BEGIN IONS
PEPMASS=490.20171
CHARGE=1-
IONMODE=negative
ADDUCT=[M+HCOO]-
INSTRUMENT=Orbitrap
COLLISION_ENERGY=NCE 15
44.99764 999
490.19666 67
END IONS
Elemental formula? C23H31N3O4S
Contained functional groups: amide, methoxy, aniline nitrogen, sulfonamide, benzene ring, piperazine
Enter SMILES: COc1ccc(CCC(=O)NCCCS(=O)(=O)N2CCN(c3ccccc3)CC2)cc1
